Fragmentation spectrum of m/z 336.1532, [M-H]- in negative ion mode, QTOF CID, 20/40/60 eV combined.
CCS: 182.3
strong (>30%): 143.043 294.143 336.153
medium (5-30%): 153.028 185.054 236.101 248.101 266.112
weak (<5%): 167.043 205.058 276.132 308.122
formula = C17H21F2N3O2
smiles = CC(=O)Nc1cc(F)c(F)cc1NC(=O)C1CCN(C2CC2)CC1
